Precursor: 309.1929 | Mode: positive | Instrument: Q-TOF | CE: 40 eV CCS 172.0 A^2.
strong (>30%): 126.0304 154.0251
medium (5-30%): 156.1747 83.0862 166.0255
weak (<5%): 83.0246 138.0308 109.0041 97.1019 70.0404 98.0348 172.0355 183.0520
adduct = [M+H]+
neutral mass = 308.1848
formula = C15H24N4O3
precursor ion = C15H25N4O3+
smiles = CC(C)CC1CCCCCN1C(=O)c1[nH]c(=O)[nH]c(=O)c1N
